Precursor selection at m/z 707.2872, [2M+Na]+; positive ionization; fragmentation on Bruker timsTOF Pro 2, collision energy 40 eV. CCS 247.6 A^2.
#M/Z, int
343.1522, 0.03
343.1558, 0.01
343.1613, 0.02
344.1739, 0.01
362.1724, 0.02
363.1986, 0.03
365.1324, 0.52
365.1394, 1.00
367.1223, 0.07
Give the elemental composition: C18H19FN4O2.
